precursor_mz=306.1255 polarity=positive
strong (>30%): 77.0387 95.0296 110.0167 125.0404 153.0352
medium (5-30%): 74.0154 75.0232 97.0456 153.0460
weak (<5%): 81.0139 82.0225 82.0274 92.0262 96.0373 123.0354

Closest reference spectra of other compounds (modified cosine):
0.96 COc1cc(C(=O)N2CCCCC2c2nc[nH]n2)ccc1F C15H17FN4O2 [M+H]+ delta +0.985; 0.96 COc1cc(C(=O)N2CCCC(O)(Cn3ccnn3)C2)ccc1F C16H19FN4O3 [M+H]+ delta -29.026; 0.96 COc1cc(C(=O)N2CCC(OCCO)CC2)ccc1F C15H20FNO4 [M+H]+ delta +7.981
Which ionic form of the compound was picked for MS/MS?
[M+H]+
What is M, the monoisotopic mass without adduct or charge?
305.1176
Formula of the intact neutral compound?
C15H16FN3O3
Which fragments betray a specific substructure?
77.0387 = phenyl
What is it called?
5-[1-(4-fluoro-3-methoxybenzoyl)pyrrolidin-3-yl]-3-methyl-1,2,4-oxadiazole
Tentative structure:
COc1cc(C(=O)N2CCC(c3nc(C)no3)C2)ccc1F
Instrument:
Bruker timsTOF Pro 2
Which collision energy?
60 eV
Collision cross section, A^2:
169.2
